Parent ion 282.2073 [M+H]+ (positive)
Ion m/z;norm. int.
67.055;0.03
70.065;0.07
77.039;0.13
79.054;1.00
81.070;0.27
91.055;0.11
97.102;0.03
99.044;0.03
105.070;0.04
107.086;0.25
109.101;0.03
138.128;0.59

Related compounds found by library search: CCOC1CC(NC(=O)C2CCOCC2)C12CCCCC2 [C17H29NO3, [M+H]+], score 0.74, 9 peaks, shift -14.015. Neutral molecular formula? C16H27NO3. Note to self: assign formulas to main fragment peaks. 138.128 C9H16N+; 107.086 C8H11+; 81.070 C6H9+; 79.054 C6H7+; 77.039 C6H5+. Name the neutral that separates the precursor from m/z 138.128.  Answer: C7H12O3. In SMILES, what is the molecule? CCOC1CC(N(C)C(=O)C2CCOC2)C12CCCC2. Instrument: Bruker timsTOF Pro 2. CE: 40 eV. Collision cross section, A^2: 166.3.
